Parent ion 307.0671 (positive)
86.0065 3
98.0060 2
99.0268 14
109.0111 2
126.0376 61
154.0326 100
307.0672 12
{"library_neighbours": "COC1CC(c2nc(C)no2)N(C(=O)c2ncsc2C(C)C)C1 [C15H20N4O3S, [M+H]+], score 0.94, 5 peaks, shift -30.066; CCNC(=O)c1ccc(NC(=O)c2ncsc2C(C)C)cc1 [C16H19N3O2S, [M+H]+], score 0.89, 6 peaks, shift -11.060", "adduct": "[M+H-CH3OH]+", "formula": "C16H19ClN2O2S", "groups": "amide; methoxy; benzene ring; thiazole; aryl chloride", "smiles": "COC(CNC(=O)c1ncsc1C(C)C)c1ccc(Cl)cc1", "instrument": "Bruker timsTOF Pro 2", "collision_energy": "stepped 20/40/60 eV", "ccs": "182.3"}
